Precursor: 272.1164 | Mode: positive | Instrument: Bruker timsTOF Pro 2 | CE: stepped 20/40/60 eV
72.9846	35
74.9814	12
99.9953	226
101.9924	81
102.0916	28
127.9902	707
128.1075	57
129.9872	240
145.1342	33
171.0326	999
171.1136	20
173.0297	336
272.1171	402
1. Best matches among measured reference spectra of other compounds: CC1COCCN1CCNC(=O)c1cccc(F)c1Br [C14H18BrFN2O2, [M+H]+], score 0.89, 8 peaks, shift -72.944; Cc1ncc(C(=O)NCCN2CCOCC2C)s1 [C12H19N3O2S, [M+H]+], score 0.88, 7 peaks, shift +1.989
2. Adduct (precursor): [M+H]+
3. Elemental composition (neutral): C12H18ClN3O2
4. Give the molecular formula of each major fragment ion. 171.0326 C7H8ClN2O+; 145.1342 C7H17N2O+; 128.1075 C7H14NO+; 127.9902 C5H3ClNO+; 99.9953 C4H3ClN+
5. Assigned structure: CC1COCCN1CCNC(=O)c1cc(Cl)c[nH]1
